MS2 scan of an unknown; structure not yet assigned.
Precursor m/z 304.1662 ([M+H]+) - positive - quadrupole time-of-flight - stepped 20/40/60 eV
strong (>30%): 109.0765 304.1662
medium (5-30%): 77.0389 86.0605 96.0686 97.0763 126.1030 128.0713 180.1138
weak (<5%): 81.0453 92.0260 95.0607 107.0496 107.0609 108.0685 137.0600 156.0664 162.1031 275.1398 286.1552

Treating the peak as [M+H]+ leaves a neutral of 304.1662 - 1.0073 = 303.1589 Da.
20 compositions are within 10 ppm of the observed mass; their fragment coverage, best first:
C16H21N3O3 +2.1 ppm, 100%
C10H22N7O2P +5.5 ppm, 99%
C9H18FN9O2 +7.2 ppm, 99%
Chosen: C16H21N3O3. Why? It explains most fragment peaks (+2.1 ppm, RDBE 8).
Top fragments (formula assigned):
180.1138 C9H14N3O+, loss of C7H8O2
126.1030 C6H12N3+, loss of C10H10O3
109.0765 C6H9N2+, loss of C10H13NO3
97.0763 C5H9N2+, loss of C11H13NO3
96.0686 C5H8N2+, loss of C11H14NO3
86.0605 C4H8NO+, loss of C12H14N2O2
77.0389 C6H5+, loss of C10H17N3O3; phenyl
Structural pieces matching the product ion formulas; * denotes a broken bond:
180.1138 *CCC(=O)NCCc1nccn1C
126.1030 *NCCc1nccn1C
109.0765 *CCc1nccn1C
97.0763 *Cc1nccn1C
Note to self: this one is c1(CCNC(=O)CCOc2ccc(OC)cc2)nccn1C, C16H21N3O3.
